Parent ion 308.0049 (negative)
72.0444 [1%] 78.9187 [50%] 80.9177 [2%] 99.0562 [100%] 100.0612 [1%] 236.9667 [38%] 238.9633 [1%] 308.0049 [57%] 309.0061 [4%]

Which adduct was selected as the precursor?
[M-H]-
Computed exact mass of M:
309.0113
Elemental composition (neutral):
C12H12BrN3O2
What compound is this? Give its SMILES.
CCNC(=O)Cc1nc(-c2cccc(Br)c2)no1
Instrument:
Bruker timsTOF Pro 2
CE:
20/40/60 eV combined
Collision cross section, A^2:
163.4
